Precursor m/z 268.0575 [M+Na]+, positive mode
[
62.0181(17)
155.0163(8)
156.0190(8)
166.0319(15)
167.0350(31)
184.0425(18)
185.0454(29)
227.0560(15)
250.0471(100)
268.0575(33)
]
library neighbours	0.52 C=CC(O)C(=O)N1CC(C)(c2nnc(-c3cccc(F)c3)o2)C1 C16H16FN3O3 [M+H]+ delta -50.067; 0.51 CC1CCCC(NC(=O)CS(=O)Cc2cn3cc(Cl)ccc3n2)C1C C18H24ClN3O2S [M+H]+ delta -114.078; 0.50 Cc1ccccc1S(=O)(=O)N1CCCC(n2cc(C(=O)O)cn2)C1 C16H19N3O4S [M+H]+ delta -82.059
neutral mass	245.0688
formula	C13H11NO4
smiles	COc1ccccc1-c1ccc(C(=O)O)c(=O)[nH]1
instrument	Orbitrap ID-X
collision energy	NCE 30%
